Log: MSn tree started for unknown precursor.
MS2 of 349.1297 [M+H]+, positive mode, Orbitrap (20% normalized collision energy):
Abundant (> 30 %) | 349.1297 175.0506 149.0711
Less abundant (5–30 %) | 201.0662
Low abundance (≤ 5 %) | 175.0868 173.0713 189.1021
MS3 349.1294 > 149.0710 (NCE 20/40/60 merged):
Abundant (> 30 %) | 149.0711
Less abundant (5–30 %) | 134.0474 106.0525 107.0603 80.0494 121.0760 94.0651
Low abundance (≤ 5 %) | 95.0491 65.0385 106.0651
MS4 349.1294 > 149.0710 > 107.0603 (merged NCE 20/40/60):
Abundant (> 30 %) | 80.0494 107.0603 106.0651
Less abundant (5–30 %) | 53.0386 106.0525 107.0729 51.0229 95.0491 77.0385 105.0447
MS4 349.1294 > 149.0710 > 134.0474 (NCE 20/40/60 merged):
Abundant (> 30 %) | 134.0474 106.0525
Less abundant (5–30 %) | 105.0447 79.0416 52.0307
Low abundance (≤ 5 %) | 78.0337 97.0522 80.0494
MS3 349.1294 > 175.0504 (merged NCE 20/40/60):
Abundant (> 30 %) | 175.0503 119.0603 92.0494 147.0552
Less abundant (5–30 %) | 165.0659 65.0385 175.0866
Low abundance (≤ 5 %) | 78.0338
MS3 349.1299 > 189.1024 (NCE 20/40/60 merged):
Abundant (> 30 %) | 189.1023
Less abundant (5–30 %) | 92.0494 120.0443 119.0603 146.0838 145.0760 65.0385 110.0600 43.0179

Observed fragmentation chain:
C19H17N4O3+ -(C11H8N2O2)-> C8H9N2O+ -(C2H2O)-> C6H7N2+
C19H17N4O3+ -(C11H8N2O2)-> C8H9N2O+ -(CH3)-> C7H6N2O+
C19H17N4O3+ -(C10H10N2O)-> C9H7N2O2+
Question: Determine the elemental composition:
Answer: C19H16N4O3
Question: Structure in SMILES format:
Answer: Cc1ccc(NC(=O)c2ccc3[nH]c(=O)n(C)c3c2)cc1-c1ncco1
